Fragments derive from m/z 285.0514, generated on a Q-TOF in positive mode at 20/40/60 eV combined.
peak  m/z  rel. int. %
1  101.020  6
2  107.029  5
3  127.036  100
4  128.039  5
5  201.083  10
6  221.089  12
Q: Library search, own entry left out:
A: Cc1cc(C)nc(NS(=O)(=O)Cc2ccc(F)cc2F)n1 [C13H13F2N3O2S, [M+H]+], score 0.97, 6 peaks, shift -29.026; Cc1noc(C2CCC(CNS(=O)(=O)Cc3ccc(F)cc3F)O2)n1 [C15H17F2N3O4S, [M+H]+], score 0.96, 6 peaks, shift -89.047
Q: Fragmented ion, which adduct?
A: [M+H]+
Q: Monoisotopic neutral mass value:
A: 284.0431
Q: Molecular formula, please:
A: C12H10F2N2O2S
Q: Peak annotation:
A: 127.036 C7H5F2+, 107.029 C7H4F+
Q: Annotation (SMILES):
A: O=S(=O)(Cc1ccc(F)cc1F)Nc1ccccn1
